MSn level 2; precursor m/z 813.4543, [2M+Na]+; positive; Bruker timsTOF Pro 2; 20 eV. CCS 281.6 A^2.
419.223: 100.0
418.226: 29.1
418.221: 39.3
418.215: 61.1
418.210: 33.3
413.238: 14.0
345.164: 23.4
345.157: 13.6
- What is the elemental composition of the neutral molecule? C22H29N5O2
